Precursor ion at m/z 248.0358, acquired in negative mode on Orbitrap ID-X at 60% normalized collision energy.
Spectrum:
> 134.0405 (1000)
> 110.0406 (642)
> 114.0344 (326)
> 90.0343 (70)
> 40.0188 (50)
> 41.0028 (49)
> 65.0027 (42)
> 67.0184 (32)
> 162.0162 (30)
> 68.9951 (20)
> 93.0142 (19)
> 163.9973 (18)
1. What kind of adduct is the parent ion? [M-H]-
2. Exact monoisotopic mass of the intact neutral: 249.0437
3. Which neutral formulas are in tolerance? C6H9FN5O3P (+1.5 ppm), C15H7NO3 (+1.9 ppm), C9H13Cl2N3O (-2.0 ppm), C12H8FNO4 (-2.6 ppm), C7H11N3O5S (+4.6 ppm); 11 CHNOPSFCl formulas within 5 ppm
4. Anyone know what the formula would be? C12H8FNO4
5. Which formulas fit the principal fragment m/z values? 110.0406 C6H5FN-, 90.0343 C6H4N-, 67.0184 C4H3O-, 65.0027 C4HO-
6. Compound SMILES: O=C(O)c1coc(C(=O)Nc2cccc(F)c2)c1
